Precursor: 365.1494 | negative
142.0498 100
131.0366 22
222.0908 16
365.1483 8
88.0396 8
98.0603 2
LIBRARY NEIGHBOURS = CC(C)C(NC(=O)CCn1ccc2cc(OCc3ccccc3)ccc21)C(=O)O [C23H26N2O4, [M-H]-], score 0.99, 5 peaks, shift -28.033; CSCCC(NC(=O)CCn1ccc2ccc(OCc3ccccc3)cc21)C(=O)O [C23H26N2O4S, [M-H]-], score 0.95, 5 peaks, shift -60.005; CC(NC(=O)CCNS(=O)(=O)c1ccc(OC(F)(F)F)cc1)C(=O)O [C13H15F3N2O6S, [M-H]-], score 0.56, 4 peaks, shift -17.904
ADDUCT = [M-H]-
NEUTRAL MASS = 366.1580
CANDIDATE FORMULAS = C15H31N2O2PS2 (+0.6 ppm), C21H22N2O4 (-3.5 ppm), C16H25ClF6 (+4.9 ppm); 43 CHNOPSFCl formulas within 5 ppm
FORMULA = C21H22N2O4
CLASS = Organic acids and derivatives > Carboxylic acids and derivatives > Amino acids, peptides, and analogues
SMILES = CC(NC(=O)CCn1ccc2ccc(OCc3ccccc3)cc21)C(=O)O
INSTRUMENT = Orbitrap ID-X
COLLISION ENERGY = NCE 20
